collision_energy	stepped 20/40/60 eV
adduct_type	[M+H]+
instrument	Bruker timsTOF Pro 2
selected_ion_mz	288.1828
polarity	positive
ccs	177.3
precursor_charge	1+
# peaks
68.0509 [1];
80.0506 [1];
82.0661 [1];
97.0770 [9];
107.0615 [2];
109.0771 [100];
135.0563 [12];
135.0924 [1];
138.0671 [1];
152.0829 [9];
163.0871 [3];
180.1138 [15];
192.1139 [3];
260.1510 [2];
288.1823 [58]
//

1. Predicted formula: C15H21N5O
2. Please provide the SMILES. Cc1n[nH]c(C)c1CNC(=O)c1c(C2CCC2)cnn1C
